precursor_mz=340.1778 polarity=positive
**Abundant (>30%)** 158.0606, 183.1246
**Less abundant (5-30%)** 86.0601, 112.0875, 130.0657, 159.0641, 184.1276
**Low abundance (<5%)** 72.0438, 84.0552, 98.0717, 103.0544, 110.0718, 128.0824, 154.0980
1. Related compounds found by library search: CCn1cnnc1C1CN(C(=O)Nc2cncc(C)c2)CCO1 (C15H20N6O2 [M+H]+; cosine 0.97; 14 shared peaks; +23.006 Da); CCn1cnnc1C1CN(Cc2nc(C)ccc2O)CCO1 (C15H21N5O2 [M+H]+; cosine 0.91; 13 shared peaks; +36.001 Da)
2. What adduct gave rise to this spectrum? [M+H]+
3. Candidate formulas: C15H30FNO2S2 (+1.0 ppm), C16H26N3O3P (-1.9 ppm), C18H21N5O2 (+2.9 ppm), C17H25NO6 (+6.9 ppm), C11H26N5O5P (+9.9 ppm); 32 CHNOPSFCl formulas within 10 ppm
4. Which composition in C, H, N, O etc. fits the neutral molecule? C18H21N5O2
5. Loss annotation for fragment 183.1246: C10H7NO
6. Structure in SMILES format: CCn1cnnc1C1CN(C(=O)c2c(C)[nH]c3ccccc23)CCO1
7. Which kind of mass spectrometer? Bruker timsTOF Pro 2
8. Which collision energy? 40 eV
9. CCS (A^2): 178.0
